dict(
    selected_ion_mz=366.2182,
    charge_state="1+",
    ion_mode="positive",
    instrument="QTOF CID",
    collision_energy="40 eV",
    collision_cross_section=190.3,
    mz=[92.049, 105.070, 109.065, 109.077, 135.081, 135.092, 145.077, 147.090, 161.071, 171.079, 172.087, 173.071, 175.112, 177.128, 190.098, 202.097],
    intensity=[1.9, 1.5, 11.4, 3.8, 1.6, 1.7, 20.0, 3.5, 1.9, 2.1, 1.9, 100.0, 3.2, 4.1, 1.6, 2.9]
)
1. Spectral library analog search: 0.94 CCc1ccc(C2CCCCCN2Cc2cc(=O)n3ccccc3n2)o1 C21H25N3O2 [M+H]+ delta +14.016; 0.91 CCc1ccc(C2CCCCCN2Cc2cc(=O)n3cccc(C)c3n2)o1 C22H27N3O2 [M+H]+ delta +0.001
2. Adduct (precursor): [M+H]+
3. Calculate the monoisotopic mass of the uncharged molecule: 365.2103
4. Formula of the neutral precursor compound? C22H27N3O2
5. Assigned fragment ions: 173.071 C10H9N2O+, 145.077 C9H9N2+, 109.065 C7H9O+
6. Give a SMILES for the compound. CCc1ccc(C2CCCCCN2Cc2cc(=O)n3ccc(C)cc3n2)o1
7. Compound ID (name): 2-{[2-(5-ethylfuran-2-yl)azepan-1-yl]methyl}-8-methyl-4H-pyrido[1,2-a]pyrimidin-4-one
